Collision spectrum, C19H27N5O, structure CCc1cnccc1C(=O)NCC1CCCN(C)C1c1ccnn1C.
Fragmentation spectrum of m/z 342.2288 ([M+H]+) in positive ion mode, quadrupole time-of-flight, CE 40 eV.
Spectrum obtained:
311.187=4.9
192.150=9.2
180.150=6.0
161.108=13.1
149.108=10.6
135.092=14.4
134.061=100.0
110.097=52.6
106.066=30.6
97.089=6.4
96.081=8.6
95.061=10.2
CCS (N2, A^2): 187.6
